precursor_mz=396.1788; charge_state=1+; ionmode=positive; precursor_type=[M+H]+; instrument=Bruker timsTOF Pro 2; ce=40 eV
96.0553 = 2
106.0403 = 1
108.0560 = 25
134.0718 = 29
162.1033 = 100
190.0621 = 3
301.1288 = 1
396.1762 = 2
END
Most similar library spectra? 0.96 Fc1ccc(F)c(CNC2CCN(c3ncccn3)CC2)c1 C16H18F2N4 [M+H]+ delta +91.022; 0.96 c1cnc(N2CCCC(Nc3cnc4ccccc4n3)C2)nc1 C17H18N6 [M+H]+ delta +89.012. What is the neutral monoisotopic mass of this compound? 395.1706. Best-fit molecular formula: C19H21N7O3. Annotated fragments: 190.0621 C9H8N3O2+; 162.1033 C9H12N3+; 134.0718 C7H8N3+; 108.0560 C5H6N3+. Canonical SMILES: Cn1c(=O)c2ccc(C(=O)NC3CCCN(c4ncccn4)C3)nc2n(C)c1=O.
